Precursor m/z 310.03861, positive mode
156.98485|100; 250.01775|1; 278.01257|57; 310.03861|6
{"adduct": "[M+H]+", "candidate_formulas": "C13H9ClFN3O3 (-1.0 ppm), C13H11NO6S (+2.0 ppm), C8H12ClN5O4S (+4.8 ppm), C14H4FN5O3 (+4.9 ppm); 34 CHNOPSFCl formulas within 5 ppm", "formula": "C13H9ClFN3O3", "precursor_ion": "C13H10ClFN3O3+", "fragments": "278.01257 C12H6ClFN3O2+; 156.98485 C7H3ClFO+", "groups": "ester; amide; methoxy; benzene ring; aryl fluoride; aryl chloride", "smiles": "COC(=O)c1nccnc1NC(=O)c1cc(Cl)ccc1F", "instrument": "Orbitrap ID-X", "collision_energy": "20% (normalized)"}
